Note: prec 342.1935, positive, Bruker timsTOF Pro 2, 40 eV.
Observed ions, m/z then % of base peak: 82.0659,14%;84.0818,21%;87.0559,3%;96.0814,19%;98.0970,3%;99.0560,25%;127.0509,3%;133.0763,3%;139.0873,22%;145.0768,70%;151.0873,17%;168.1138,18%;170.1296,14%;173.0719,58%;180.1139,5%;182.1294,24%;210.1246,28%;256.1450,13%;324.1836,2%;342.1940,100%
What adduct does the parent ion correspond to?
[M+H]+
Anyone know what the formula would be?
C18H23N5O2
Enter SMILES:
Cc1nc2ccccc2n1CC(=O)N1CCCC(N2CCNC2=O)C1
